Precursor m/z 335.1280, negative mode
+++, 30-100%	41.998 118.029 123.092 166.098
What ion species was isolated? [M+Cl]-. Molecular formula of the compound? C16H20N4O2. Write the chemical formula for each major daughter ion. 118.029 C7H4NO-, 41.998 CNO-. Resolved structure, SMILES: COc1ccc(C=NNC(=O)c2cc(C(C)(C)C)[nH]n2)cc1. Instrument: Orbitrap ID-X. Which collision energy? NCE 60.
